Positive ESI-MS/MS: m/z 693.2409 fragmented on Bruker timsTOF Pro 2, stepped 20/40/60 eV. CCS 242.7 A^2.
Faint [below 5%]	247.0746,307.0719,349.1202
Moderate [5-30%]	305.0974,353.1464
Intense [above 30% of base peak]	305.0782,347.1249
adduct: [2M+H]+
formula: C12H21F3N2O4S
precursor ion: C24H43F6N4O8S2+
rdbe: 2
